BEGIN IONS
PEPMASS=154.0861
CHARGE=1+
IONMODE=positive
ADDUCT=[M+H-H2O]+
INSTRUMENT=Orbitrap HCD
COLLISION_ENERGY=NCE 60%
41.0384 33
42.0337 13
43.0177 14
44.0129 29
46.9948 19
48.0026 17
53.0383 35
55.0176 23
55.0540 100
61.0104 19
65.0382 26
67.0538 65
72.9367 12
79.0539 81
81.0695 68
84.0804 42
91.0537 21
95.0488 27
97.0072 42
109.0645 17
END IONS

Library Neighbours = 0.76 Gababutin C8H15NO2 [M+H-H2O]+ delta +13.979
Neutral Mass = 171.0895
Formula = C8H13NO3
Smiles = CC1(CCC(=O)O)CCC(=O)N1
